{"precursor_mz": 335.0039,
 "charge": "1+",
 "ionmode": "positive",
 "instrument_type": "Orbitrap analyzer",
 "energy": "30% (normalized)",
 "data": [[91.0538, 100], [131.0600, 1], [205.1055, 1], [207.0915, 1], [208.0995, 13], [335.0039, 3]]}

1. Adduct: [M+H]+
2. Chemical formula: C14H11IN2
3. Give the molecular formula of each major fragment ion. 208.0995 C14H12N2+; 91.0538 C7H7+
